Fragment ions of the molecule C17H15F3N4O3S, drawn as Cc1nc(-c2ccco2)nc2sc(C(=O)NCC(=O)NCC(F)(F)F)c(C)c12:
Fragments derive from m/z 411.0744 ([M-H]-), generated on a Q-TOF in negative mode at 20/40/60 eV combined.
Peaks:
Tall, > 30 % | 161.017	181.023	229.044	411.075
Medium, 5–30 % | 201.049	391.069
Short, ≤ 5 % | 199.034	200.040
CCS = 197.0
